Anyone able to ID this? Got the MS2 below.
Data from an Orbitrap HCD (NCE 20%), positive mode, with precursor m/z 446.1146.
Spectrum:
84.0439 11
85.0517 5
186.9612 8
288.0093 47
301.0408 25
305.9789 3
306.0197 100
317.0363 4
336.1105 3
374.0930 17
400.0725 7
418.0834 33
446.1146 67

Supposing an [M+H]+ ion, M works out to 446.1146 - 1.0073 = 445.1073 Da.
Mass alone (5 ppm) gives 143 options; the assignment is C18H24ClN3O6S, error -0.2 ppm, RDBE 8.
Major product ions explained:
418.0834 C16H21ClN3O6S+, loss of ethylene (C2H4)
400.0725 C16H19ClN3O5S+, loss of ethanol (C2H6O)
374.0930 C15H21ClN3O4S+, loss of C3H4O2
317.0363 C12H14ClN2O4S+, loss of C6H11NO2
301.0408 C12H14ClN2O3S+, loss of C6H11NO3
288.0093 C11H11ClNO4S+, loss of C7H14N2O2
186.9612 C7H4ClO2S+, loss of C11H21N3O4
85.0517 C4H7NO+, loss of C14H18ClN2O5S
84.0439 C4H6NO+, loss of C14H19ClN2O5S
Bond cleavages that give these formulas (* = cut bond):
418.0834 *OC(=O)N1CCN(C(=O)c2ccc(Cl)c(S(=O)(=O)N3CCOCC3)c2)CC1
400.0725 *C(=O)N1CCN(C(=O)c2ccc(Cl)c(S(=O)(=O)N3CCOCC3)c2)CC1
374.0930 *N1CCN(C(=O)c2ccc(Cl)c(S(=O)(=O)N3CCOCC3)c2)CC1
288.0093 *C(=O)c1ccc(Cl)c(S(=O)(=O)N2CCOCC2)c1
Our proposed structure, CCOC(=O)N1CCN(C(=O)c2ccc(Cl)c(S(=O)(=O)N3CCOCC3)c2)CC1, matches the formula C18H24ClN3O6S.
